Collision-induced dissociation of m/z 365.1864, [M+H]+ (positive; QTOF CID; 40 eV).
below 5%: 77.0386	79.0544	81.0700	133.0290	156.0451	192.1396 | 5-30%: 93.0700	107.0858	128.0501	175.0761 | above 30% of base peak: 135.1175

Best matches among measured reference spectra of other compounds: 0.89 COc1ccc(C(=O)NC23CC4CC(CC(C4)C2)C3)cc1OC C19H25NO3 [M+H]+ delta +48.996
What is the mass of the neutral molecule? 364.1787
Candidate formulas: C22H24N2O3 (+1.2 ppm), C10H24F4N8S (+2.9 ppm), C12H22F6N6 (-5.2 ppm), C13H29N6O2PS (-5.2 ppm), C22H24F4 (-6.3 ppm); 62 CHNOPSFCl formulas within 10 ppm
Neutral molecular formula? C22H24N2O3
Neutral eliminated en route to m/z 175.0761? C11H14N2O
Which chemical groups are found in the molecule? ester; amide; benzene ring; pyridine
Connectivity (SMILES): O=C(COC(=O)c1ccc2ccccc2n1)NC12CC3CC(CC(C3)C1)C2
Known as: [(adamantan-1-yl)carbamoyl]methyl quinoline-2-carboxylate
